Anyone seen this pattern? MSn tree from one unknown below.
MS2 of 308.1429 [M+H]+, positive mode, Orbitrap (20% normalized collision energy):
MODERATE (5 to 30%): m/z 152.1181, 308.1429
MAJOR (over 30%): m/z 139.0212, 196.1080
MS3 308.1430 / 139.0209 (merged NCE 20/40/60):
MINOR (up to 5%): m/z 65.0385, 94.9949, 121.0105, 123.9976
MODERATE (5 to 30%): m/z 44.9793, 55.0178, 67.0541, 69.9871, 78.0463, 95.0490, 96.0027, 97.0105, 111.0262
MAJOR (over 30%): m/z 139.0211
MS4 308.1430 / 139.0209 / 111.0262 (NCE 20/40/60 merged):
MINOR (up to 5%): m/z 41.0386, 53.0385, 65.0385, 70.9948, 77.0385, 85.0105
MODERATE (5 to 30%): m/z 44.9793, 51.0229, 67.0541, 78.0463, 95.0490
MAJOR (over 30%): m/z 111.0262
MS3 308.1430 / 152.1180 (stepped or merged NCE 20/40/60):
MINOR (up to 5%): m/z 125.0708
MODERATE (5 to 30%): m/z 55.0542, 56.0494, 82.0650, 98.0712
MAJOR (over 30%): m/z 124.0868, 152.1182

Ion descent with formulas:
C15H22N3O2S+, minus C8H15N3O gives C7H7OS+, minus CO gives C6H7S+
C15H22N3O2S+, minus C7H8O2S gives C8H14N3+
{"formula": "C15H21N3O2S", "smiles": "CCc1ccsc1C(=O)N1CCC(N2CCNC2=O)CC1"}
